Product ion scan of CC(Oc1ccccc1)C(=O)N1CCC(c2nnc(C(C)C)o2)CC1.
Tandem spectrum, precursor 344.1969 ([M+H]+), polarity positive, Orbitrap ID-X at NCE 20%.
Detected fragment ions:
250.155 100
344.197 83
196.144 47
121.065 14
222.160 10
326.186 4
194.129 4
251.162 3
